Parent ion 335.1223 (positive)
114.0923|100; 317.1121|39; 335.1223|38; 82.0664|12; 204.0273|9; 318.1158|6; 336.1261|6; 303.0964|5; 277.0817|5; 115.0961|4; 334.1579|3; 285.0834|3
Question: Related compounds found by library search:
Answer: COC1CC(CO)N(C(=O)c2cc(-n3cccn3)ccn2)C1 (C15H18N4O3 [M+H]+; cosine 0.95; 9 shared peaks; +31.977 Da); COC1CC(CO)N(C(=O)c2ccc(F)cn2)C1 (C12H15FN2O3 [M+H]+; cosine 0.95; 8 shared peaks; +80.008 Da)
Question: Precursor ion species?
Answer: [M+H]+
Question: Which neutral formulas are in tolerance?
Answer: C14H17F3N2O4 (+2.9 ppm), C14H18ClF3N4 (-6.5 ppm), C14H23O7P (-9.3 ppm); 76 CHNOPSFCl formulas within 10 ppm
Question: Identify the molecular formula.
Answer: C14H17F3N2O4
Question: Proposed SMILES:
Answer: COC1CC(CO)N(C(=O)c2ccc(OCC(F)(F)F)cn2)C1
Question: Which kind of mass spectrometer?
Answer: Bruker timsTOF Pro 2
Question: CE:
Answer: 20 eV
Question: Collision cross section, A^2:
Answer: 173.6
